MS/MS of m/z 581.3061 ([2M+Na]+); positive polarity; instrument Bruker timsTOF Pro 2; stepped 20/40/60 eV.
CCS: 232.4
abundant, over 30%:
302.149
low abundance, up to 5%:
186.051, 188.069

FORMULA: C14H21N3O3
SMILES: COc1cccc(NC(=O)CN(CC(N)=O)C(C)C)c1
